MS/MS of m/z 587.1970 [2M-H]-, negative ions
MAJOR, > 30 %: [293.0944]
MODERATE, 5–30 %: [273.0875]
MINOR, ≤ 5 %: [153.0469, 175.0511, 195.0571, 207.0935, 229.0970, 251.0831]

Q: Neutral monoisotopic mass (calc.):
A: 294.1016
Q: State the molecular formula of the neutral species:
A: C14H15FN2O4
Q: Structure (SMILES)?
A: CC(=O)Nc1cc(C(=O)NCC2(C(=O)O)CC2)ccc1F
Q: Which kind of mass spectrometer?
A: Bruker timsTOF Pro 2
Q: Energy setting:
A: 40 eV
Q: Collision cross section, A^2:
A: 246.6
